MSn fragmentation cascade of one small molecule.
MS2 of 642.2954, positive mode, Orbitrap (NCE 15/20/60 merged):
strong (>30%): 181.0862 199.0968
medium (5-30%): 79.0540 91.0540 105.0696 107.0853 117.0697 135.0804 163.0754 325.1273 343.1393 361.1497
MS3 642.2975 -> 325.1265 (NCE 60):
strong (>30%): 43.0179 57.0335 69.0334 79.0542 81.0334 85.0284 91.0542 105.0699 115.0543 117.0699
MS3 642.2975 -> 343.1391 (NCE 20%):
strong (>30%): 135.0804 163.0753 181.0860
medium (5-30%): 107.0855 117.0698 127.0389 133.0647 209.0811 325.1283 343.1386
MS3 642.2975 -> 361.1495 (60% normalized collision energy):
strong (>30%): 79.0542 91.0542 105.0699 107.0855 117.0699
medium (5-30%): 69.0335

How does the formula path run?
C27H48NO16+ -(C11H27NO9)-> C16H21O7+
C27H48NO16+ -(C11H25NO8)-> C16H23O8+
C27H48NO16+ -(C11H23NO7)-> C16H25O9+
Q: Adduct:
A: [M+NH4]+
Q: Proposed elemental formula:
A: C27H44O16
Q: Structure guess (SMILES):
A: CC(C)CC(=O)OC1OC=C(COC2OC(COC3OC(CO)C(O)C(O)C3O)C(O)C(O)C2O)C2CC(O)C(CO)C12
Q: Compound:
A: Kanokoside D
Q: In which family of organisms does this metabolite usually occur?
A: Caprifoliaceae
